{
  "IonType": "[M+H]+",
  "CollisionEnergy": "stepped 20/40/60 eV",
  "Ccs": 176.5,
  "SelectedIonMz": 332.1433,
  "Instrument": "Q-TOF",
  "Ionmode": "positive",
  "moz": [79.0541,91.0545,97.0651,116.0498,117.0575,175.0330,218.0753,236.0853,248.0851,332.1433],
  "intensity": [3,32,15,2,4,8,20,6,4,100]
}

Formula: C17H21N3O2S. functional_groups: aniline nitrogen, benzene ring, morpholine. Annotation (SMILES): c1ccc(Cc2nnc(N3CCOC(C4CCCO4)C3)s2)cc1. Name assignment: 4-(5-benzyl-1,3,4-thiadiazol-2-yl)-2-(oxolan-2-yl)morpholine.
